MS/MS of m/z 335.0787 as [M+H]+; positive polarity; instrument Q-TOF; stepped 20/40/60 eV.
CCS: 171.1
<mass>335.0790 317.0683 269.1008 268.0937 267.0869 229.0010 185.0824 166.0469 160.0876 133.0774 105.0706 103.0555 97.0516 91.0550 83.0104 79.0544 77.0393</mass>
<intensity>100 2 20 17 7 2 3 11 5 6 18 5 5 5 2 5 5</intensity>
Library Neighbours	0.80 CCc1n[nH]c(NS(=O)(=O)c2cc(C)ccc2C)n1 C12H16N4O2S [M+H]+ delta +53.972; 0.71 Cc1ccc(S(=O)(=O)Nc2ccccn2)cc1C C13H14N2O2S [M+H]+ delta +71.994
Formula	C12H13F3N4O2S
Smiles	c1(C)ccc(C)c(S(=O)(=O)Nc2ncn(CC(F)(F)F)n2)c1
